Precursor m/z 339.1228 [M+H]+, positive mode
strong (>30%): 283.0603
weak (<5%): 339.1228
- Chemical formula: C20H18O5
- Major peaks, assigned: 283.0603 C16H11O5+
- Neutral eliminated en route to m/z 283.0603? C4H8
- How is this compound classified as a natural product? Shikimates and Phenylpropanoids / Isoflavonoids / Isoflavones
- Common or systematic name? Dihydroalpinumisoflavone
- Predicted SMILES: CC1(C)CCc2c(cc3occ(-c4ccc(O)cc4)c(=O)c3c2O)O1
- Instrument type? Orbitrap ID-X
- Which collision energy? NCE 45%
